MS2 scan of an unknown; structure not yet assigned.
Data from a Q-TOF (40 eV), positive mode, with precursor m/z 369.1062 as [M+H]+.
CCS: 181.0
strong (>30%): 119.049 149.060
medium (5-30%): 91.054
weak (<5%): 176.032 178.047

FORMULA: C17H15F3N2O4
GROUPS: urea, benzene ring, trifluoromethyl
SMILES: C(Cc1ccc2c(c1)OCO2)NC(=O)Nc1ccc(OC(F)(F)F)cc1
